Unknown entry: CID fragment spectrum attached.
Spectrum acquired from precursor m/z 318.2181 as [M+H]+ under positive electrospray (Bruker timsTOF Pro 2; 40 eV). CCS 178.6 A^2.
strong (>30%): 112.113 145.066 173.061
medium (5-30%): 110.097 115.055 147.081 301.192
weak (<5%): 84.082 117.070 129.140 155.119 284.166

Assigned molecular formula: C18H27N3O2
Give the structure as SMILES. COc1cccc2c1CCC2(N)C(=O)NCC1(C)CCNCC1
